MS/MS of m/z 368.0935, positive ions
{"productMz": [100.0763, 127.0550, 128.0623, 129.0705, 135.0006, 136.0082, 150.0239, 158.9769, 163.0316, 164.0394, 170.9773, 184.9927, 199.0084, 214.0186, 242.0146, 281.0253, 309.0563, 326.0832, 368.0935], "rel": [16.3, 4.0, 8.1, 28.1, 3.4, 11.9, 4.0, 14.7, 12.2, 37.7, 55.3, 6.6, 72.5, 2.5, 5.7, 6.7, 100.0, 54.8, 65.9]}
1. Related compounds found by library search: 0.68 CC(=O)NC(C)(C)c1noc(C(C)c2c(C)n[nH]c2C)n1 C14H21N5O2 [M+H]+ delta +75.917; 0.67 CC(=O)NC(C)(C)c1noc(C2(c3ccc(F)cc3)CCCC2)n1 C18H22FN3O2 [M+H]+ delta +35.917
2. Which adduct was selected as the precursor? [M+H]+
3. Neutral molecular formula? C17H19Cl2N3O2
4. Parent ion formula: C17H20Cl2N3O2+
5. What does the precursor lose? C2H2O (ketene) to 326.0832
6. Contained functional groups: amide, benzene ring, aryl chloride
7. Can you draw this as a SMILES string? c1(C2(c3ccc(Cl)c(Cl)c3)CCC2)nc(C(C)(C)NC(C)=O)no1
8. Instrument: Bruker timsTOF Pro 2
9. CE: 20/40/60 eV combined
10. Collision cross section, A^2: 182.9
